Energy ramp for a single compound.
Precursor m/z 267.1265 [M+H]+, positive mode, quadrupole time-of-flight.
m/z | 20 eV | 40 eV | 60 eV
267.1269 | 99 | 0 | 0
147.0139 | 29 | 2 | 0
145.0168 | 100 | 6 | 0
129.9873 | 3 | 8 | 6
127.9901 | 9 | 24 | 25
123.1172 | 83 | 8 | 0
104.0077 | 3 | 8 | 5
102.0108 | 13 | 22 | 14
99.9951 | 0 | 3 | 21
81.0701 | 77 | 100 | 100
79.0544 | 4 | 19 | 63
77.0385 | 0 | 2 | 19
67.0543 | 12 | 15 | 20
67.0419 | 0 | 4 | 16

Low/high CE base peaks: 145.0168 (C5H6ClN2O+) / 81.0701 (C6H9+).
{"fragments": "145.0168 C5H6ClN2O+, 127.9901 C5H3ClNO+, 123.1172 C9H15+, 102.0108 C4H5ClN+, 99.9951 C4H3ClN+, 81.0701 C6H9+, 79.0544 C6H7+, 67.0543 C5H7+", "formula": "C14H19ClN2O", "smiles": "CC(NC(=O)c1cc(Cl)c[nH]1)C1CC2CCC1C2", "name": "N-(1-{bicyclo[2.2.1]heptan-2-yl}ethyl)-4-chloro-1H-pyrrole-2-carboxamide"}
